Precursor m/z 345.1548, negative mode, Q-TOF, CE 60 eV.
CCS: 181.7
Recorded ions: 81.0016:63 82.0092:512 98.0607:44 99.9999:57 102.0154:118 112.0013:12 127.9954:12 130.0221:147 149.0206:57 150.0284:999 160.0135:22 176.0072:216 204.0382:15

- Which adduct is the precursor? [M-H]-
- Molecular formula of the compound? C15H21F3N4O2
- Inferred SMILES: C1CCCC(=O)N1C(CC(C)C)C(=O)Nc1cc(C(F)(F)F)n[nH]1
